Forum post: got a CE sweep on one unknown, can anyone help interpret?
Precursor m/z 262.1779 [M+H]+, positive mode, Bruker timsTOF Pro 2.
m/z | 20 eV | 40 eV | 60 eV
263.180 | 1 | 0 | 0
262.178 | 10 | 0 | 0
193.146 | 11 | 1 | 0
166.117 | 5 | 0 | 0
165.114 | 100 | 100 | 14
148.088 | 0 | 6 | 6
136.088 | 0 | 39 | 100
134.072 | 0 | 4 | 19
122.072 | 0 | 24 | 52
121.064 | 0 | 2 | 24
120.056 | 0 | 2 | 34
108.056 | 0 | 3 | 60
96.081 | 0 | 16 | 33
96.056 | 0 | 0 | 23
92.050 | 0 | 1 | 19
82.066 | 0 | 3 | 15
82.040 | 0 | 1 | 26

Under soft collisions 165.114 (C8H13N4+) leads; under hard collisions 136.088 (C7H10N3+) leads.
Q: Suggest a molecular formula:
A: C12H19N7
Q: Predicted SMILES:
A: CCn1ncnc1CN1CCCCC1c1nc[nH]n1
Q: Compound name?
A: 1-[(1-ethyl-1H-1,2,4-triazol-5-yl)methyl]-2-(1H-1,2,4-triazol-3-yl)piperidine
